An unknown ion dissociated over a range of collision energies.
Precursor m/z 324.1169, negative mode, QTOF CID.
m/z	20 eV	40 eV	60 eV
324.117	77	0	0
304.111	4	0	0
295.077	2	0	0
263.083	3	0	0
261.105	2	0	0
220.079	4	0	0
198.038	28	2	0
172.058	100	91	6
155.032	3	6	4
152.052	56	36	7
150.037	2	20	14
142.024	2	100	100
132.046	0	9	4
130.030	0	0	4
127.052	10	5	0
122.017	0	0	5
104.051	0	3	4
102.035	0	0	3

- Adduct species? [M-H]-
- Formula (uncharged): C15H17F2N3O3
- Annotation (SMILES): CCc1onc(C)c1NC(=O)NCCc1c(F)cc(O)cc1F
